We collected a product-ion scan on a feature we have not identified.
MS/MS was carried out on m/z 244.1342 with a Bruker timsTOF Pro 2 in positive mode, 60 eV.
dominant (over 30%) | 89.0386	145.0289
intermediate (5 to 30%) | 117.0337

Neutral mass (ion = [M+H]+): 244.1342 - 1.0073 = 243.1269 Da.
Considering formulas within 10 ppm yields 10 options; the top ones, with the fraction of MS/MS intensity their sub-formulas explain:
C8H17N7S +1.3 ppm, 95%
C6H19FN5O2P +3.6 ppm, 95%
C15H17NO2 +4.1 ppm, 100%
Top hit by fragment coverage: C15H17NO2 [+4.1 ppm, RDBE 8]
Key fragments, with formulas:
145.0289 C9H5O2+, loss of C6H13N
117.0337 C8H5O+, loss of C7H13NO
89.0386 C7H5+, loss of C8H13NO2
Portions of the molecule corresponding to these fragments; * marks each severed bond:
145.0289 *C(=O)c1coc2ccccc12
117.0337 *c1coc2ccccc12
We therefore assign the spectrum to c1ccc2c(C(=O)NC3CC3C(C)C)coc2c1, a compound of formula C15H17NO2.
